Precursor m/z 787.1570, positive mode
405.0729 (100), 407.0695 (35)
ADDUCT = [2M+Na]+
FORMULA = C19H15ClN4O3
PRECURSOR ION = C38H30Cl2N8NaO6+
INSTRUMENT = Bruker timsTOF Pro 2
COLLISION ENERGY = 40 eV
CCS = 262.8
